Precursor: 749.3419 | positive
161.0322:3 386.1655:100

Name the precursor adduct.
[2M+Na]+
Anyone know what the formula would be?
C19H23F2N3O2
Report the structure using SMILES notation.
Cc1ocnc1CNC(=O)N1CCC(CCc2ccc(F)cc2F)CC1
Which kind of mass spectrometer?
Bruker timsTOF Pro 2
CE:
20/40/60 eV combined
CCS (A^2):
277.4
